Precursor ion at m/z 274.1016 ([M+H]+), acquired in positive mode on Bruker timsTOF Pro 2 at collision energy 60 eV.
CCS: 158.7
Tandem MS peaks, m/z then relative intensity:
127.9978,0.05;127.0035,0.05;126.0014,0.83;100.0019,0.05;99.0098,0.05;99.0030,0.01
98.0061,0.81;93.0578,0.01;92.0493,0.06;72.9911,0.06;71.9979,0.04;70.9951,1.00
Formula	C14H15N3OS
Smiles	Cc1ncsc1C(=O)N(Cc1ccccn1)C1CC1
